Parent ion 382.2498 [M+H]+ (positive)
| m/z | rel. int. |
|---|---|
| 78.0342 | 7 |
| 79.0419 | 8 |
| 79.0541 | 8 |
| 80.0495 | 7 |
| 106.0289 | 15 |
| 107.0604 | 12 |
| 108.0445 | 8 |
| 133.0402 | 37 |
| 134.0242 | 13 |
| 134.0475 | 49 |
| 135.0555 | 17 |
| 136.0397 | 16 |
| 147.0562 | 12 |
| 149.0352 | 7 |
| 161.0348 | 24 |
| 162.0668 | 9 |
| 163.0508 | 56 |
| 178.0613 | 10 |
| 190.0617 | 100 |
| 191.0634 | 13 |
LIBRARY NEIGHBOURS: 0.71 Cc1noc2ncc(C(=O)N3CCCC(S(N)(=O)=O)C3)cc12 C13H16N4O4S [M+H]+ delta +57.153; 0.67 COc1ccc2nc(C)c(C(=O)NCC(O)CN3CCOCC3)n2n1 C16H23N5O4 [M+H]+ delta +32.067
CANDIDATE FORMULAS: C18H34F3N3S (-0.1 ppm), C21H36NO3P (-2.0 ppm), C23H31N3O2 (+2.4 ppm); 34 CHNOPSFCl formulas within 10 ppm
FORMULA: C23H31N3O2
FRAGMENTS: 190.0617 C9H8N3O2+, 163.0508 C8H7N2O2+, 161.0348 C8H5N2O2+, 136.0397 C7H6NO2+, 135.0555 C7H7N2O+, 134.0475 C7H6N2O+, 133.0402 C7H5N2O+, 106.0289 C6H4NO+
SMILES: O=C(c1cncc(C(=O)N2CCC23CCCCC3)c1)N1CCC12CCCCC2
INSTRUMENT: Bruker timsTOF Pro 2
COLLISION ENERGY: 60 eV
CCS: 207.5
